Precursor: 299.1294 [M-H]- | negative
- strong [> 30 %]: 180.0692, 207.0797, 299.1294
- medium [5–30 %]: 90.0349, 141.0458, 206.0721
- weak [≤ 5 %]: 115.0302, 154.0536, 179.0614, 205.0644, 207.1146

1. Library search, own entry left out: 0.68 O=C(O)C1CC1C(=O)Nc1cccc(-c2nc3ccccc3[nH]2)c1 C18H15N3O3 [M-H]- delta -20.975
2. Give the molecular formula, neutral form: C19H16N4
3. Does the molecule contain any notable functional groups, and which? aniline nitrogen, benzene ring, pyridine, imidazole
4. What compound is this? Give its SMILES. c1cncc(CNc2cccc(-c3nc4ccccc4[nH]3)c2)c1
5. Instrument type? Orbitrap ID-X, MSn scans merged into one pseudo-MS2
6. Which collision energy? stepped or merged NCE 20/40/45/60
